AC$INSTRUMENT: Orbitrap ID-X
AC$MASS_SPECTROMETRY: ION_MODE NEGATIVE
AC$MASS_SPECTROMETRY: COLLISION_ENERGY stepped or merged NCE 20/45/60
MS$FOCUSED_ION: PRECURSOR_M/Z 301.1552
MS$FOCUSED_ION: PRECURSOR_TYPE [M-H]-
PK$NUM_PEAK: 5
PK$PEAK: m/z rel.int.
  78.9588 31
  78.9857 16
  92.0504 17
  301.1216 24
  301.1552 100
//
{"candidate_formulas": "C15H24F2N2S (-1.2 ppm), C17H22N2O3 (-1.9 ppm), C12H25F3N2OS (-4.9 ppm); 13 CHNOPSFCl formulas within 5 ppm", "formula": "C17H22N2O3", "precursor_ion": "C17H21N2O3-", "fragments": "92.0504 C6H6N-", "rdbe": "8", "groups": "carboxylic acid, lactam, tertiary amine, benzene ring, piperidine", "smiles": "O=C(O)C1CCCN(C2CCCN(c3ccccc3)C2=O)C1"}
